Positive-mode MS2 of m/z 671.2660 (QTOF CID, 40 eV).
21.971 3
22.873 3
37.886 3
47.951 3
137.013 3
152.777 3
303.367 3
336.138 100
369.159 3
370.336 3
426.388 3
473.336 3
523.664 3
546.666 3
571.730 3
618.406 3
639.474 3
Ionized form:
[2M+H]+
Assigned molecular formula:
C16H21N3O3S
What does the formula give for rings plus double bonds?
8
